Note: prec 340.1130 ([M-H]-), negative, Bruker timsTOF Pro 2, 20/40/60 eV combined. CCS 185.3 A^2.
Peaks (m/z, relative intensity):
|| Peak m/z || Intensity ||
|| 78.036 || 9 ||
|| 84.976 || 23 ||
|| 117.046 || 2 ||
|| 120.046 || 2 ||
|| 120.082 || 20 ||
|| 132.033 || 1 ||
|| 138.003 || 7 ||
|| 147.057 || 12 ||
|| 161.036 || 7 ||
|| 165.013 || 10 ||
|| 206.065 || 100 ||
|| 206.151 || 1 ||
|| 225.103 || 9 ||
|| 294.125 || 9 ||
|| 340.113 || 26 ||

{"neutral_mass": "341.1198", "precursor_ion": "C18H18N3O2S-", "fragments": "206.065 C11H12NOS-, 120.082 C8H10N-, 84.976 C3HOS-", "formula": "C18H19N3O2S", "rdbe": "11", "groups": "amide, thioether, benzene ring, pyridine", "name": "N-(3,4-dimethylphenyl)-3-(pyridine-3-carbonyl)-1,3-thiazolidine-4-carboxamide", "smiles": "Cc1ccc(NC(=O)C2CSCN2C(=O)c2cccnc2)cc1C"}
